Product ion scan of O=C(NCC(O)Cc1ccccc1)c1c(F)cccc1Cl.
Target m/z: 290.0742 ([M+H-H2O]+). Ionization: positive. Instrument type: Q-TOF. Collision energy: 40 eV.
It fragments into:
strong (>30%): 115.0548 117.0706 156.9859
medium (5-30%): 91.0548 128.9908
